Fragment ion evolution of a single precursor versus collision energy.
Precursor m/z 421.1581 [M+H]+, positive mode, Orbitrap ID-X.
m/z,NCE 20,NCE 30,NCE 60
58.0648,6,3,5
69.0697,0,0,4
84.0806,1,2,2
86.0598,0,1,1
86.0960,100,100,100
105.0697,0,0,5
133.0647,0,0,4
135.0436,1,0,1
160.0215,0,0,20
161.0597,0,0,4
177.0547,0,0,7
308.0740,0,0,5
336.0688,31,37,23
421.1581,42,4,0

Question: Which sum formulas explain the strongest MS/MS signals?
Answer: 336.0688 C19H14NO3S+; 86.0960 C5H12N+
Question: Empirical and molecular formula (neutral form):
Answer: C24H24N2O3S
Question: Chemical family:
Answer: 1-benzopyrans
Question: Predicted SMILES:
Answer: CCc1cc2c(=O)c(-c3nc4ccccc4s3)coc2c(CN2CCCCC2)c1O
Question: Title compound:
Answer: SZL P1-41
